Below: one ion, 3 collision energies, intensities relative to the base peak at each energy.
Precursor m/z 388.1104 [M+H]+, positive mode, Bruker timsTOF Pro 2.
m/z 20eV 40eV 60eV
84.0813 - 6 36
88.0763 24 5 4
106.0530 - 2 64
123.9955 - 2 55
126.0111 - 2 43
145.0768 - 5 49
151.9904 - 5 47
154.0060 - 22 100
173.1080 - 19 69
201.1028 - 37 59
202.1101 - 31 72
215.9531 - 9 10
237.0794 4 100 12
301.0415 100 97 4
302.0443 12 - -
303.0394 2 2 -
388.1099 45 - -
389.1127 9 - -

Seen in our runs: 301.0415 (C12H14ClN2O3S+) tops the low-energy scan, 154.0060 (C7H5ClNO+) tops the high-energy scan.
FRAGMENTS	301.0415 C12H14ClN2O3S+; 237.0794 C12H14ClN2O+; 201.1028 C12H13N2O+; 173.1080 C11H13N2+; 154.0060 C7H5ClNO+; 151.9904 C7H3ClNO+; 126.0111 C6H5ClN+; 123.9955 C6H3ClN+
FORMULA	C16H22ClN3O4S
SMILES	COC1CN(S(=O)(=O)Nc2ccc(C(=O)N3CCCCC3)c(Cl)c2)C1
